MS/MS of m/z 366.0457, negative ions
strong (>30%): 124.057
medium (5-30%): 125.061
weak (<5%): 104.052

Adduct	[M-H]-
Neutral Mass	367.0526
Formula	C16H14FNO6S
Precursor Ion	C16H13FNO6S-
Smiles	Cc1ccc(F)cc1NS(=O)(=O)c1cc2c(c(C(=O)O)c1)OCCO2
Instrument	Bruker timsTOF Pro 2
Collision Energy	60 eV
Ccs	181.4
